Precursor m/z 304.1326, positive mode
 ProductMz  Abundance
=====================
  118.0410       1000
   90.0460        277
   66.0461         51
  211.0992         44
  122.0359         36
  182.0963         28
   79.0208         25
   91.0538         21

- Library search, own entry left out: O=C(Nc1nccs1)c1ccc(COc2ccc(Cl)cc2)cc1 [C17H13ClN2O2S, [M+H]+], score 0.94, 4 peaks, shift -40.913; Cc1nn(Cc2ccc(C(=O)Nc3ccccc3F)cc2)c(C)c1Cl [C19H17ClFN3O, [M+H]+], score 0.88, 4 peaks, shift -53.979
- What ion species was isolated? [M+H]+
- Formula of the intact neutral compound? C20H17NO2
- Unsaturation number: 13
- SMILES: O=C(Nc1ccccc1)c1ccc(COc2ccccc2)cc1
- MS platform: Orbitrap ID-X
- Collision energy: NCE 60%
